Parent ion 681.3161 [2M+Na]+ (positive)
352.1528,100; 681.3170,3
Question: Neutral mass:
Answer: 329.1627
Question: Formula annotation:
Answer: C19H23NO4
Question: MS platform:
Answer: Bruker timsTOF Pro 2
Question: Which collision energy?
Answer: 20 eV
Question: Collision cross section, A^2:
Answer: 264.0
